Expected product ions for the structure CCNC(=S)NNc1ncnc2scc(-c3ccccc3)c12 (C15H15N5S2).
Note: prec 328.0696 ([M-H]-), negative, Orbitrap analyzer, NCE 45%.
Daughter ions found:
# MZ, INTENSITY, label
241.054, 100, C12H9N4S-
224.028, 54, C12H6N3S-
198.025, 10, 
156.057, 7, 
251.038, 3, 
